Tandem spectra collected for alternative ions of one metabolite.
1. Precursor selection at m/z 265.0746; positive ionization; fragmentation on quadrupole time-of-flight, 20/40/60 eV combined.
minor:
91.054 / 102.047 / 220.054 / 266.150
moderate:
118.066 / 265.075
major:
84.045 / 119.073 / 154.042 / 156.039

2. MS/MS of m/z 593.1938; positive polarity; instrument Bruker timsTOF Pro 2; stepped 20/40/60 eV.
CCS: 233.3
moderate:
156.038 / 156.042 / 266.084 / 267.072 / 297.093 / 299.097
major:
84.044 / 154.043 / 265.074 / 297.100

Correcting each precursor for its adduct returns 296.0935 from 265.0746 as [M+H-CH3OH]+, 296.0933 from 593.1938 as [2M+H]+.
Molecular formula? C14H17ClN2O3. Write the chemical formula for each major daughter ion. from the [M+H-CH3OH]+ precursor, 154.042 C8H9ClN+; 119.073 C8H9N+; 118.066 C8H8N+; 91.054 C7H7+; 84.045 C4H6NO+. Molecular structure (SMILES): c1(C(CNC(=O)C2CCC(=O)N2)OC)cccc(Cl)c1.
